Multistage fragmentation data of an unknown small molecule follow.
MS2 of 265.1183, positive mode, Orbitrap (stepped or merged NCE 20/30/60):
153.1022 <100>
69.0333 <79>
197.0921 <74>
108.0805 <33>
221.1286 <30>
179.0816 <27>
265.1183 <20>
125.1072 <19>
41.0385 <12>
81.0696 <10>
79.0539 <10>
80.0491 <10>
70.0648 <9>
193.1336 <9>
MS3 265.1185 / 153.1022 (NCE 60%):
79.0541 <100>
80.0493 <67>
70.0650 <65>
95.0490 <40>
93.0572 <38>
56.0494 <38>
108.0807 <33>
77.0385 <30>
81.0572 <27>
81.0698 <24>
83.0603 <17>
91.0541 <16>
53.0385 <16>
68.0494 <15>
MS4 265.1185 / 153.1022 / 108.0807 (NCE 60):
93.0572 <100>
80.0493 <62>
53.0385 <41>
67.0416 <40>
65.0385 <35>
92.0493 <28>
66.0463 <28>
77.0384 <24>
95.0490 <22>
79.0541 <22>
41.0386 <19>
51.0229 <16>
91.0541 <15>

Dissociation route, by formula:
C13H17N2O4+, minus C5H4O3 gives C8H13N2O+, minus CH3NO gives C7H10N+
Question: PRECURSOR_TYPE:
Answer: [M+H]+
Question: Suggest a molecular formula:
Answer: C13H16N2O4
Question: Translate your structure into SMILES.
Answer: O=C(O)c1ncoc1C1CCCN(C(=O)C2CC2)C1
